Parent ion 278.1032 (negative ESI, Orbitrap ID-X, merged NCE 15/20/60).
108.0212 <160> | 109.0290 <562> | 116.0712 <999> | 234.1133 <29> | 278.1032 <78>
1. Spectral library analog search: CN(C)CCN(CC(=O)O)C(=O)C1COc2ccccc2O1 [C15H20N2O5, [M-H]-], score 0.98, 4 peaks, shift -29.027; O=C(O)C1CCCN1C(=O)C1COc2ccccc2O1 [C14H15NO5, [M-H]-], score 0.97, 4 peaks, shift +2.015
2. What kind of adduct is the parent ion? [M-H]-
3. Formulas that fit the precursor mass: C14H17NO5 (-0.7 ppm), C8H18N5O4P (+3.0 ppm), C15H18FNOS (+4.2 ppm), C11H18FNO6 (-4.8 ppm); 10 CHNOPSFCl formulas within 5 ppm
4. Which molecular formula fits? C14H17NO5
5. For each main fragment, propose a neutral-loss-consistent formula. 116.0712 C5H10NO2-; 109.0290 C6H5O2-; 108.0212 C6H4O2-
6. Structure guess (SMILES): CCCN(CC(=O)O)C(=O)C1COc2ccccc2O1
